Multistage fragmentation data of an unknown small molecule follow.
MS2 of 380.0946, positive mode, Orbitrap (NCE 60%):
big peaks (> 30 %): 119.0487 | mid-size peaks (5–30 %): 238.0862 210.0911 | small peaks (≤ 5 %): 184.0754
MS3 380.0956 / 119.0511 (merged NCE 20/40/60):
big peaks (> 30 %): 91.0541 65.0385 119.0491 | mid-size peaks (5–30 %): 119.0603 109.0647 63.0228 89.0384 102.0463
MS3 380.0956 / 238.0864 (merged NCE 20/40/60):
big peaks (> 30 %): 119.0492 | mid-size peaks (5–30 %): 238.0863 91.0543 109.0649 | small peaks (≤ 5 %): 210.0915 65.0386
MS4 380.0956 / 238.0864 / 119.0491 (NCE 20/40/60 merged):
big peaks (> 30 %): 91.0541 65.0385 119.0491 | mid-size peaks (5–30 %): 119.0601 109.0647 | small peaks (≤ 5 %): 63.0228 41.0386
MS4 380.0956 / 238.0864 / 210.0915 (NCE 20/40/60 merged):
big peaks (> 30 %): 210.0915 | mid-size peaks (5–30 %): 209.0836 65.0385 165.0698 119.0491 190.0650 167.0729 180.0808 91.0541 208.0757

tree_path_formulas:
C21H18NO4S+, minus C6H6O2S gives C15H12NO2+, minus C7H5NO gives C8H7O+
C21H18NO4S+, minus C6H6O2S gives C15H12NO2+, minus CO gives C14H12NO+
{"adduct": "[M+H]+", "formula": "C21H17NO4S", "smiles": "c1(C(=O)COC(=O)c2cccc(NC(=O)c3ccc(C)cc3)c2)cccs1"}
